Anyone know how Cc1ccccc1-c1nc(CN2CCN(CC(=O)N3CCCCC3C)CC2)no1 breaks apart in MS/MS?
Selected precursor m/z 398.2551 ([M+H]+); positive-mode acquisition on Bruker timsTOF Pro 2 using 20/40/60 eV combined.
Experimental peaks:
major (above 30% of base peak) | 111.0923, 271.1562, 398.2569
moderate (5-30%) | 91.0547, 98.0848, 119.0499, 238.1924, 253.1461
minor (below 5%) | 82.0655, 83.0619, 112.1020
Collision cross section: 209.4
